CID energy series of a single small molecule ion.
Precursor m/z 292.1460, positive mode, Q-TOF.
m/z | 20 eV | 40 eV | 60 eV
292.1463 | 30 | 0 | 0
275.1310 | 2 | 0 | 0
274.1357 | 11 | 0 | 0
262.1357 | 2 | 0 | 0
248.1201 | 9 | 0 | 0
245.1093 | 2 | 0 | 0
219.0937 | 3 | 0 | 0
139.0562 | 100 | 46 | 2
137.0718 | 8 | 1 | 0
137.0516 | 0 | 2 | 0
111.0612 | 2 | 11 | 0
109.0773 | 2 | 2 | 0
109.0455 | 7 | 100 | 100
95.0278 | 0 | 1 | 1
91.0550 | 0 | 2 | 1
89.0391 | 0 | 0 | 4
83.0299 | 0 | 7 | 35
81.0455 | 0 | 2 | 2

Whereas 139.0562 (C8H8FO+) is the most intense fragment under gentle conditions, 109.0455 (C7H6F+) prevails under harsh ones.
ADDUCT	[M+H]+
FORMULA	C15H18FN3O2
SMILES	COc1ccc(F)cc1CNC1CCOC1c1ccn[nH]1
NAME	(2S,3S)-N-[(5-fluoro-2-methoxyphenyl)methyl]-2-(1H-pyrazol-5-yl)oxolan-3-amine
